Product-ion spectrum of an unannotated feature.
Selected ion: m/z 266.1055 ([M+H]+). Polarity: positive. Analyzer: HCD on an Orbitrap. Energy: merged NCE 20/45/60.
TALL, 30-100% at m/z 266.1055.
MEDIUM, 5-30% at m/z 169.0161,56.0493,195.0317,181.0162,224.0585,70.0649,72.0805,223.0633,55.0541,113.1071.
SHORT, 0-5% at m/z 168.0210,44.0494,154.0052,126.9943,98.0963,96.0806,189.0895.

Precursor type [M+H]+; M(neutral) = 266.1055 - 1.0073 = 265.0982 Da.
Formula: C13H16ClN3O, +0.1 ppm, RDBE 7 (one of 9 candidates at 5 ppm).
With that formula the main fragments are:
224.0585 C10H11ClN3O+, loss of C3H6
195.0317 C9H8ClN2O+, loss of C4H9N
181.0162 C8H6ClN2O+, loss of C5H11N
169.0161 C7H6ClN2O+, loss of C6H11N
56.0493 C3H6N+, loss of C10H11ClN2O
Fragment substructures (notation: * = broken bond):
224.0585 *CN(CCN*)c1nc2cc(Cl)ccc2o1
169.0161 *N(*)c1nc2cc(Cl)ccc2o1
Our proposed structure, CC1CCN(c2nc3cc(Cl)ccc3o2)CCN1, matches the formula C13H16ClN3O.
